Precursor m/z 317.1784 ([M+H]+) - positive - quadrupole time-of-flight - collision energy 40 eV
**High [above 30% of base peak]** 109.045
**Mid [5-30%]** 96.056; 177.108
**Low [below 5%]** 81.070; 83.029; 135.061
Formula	C17H21FN4O
Smiles	CC(NC(=O)C1(c2ccc(F)cc2)CCCCC1)c1nc[nH]n1
